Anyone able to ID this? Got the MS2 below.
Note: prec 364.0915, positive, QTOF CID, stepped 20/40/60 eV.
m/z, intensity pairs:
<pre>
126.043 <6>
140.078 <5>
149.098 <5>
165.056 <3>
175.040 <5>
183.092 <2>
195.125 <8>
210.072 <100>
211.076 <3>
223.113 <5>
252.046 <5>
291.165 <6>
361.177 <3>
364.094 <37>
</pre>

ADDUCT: [M+Na]+
FORMULA: C12H18F3N3O3S
SMILES: Cc1nc(NC(=O)N(CCC(F)(F)F)CC(O)CO)sc1C
NAME: 3-[(2S)-2,3-dihydroxypropyl]-1-(4,5-dimethyl-1,3-thiazol-2-yl)-3-(3,3,3-trifluoropropyl)urea
